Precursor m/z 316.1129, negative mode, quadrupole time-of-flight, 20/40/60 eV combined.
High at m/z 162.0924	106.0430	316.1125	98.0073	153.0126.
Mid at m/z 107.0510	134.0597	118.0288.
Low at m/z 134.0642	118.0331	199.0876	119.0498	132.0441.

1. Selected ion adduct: [M-H]-
2. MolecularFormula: C16H19N3O2S
3. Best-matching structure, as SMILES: Cc1csc(CNC(=O)N(Cc2cccc(O)c2)C2CC2)n1
